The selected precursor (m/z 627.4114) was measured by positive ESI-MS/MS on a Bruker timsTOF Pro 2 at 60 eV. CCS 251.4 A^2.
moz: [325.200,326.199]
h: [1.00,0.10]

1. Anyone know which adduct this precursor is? [2M+Na]+
2. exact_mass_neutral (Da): 302.2107
3. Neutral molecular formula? C17H26N4O
4. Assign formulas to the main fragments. 325.200 C17H26N4NaO+
5. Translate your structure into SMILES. O=C(C1CCCCC1)N1CCCC(c2nncn2C2CC2)C1
